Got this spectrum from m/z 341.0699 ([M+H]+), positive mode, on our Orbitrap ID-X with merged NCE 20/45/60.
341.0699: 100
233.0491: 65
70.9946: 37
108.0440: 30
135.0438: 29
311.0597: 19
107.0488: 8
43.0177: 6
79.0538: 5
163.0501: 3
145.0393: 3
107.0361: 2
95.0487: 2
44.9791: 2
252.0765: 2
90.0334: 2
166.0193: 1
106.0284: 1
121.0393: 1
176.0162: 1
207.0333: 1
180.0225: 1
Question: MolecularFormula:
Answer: C16H12N4O3S
Question: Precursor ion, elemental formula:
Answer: C16H13N4O3S+
Question: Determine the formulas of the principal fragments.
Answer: 311.0597 C15H11N4O2S+; 233.0491 C10H9N4OS+; 135.0438 C8H7O2+; 107.0488 C7H7O+; 79.0538 C6H7+; 43.0177 C2H3O+
Question: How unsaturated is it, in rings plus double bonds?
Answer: 13
Question: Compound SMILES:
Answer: c1ccc2c(c1)OC(c1nn3c(-c4ccoc4C)nnc3s1)CO2
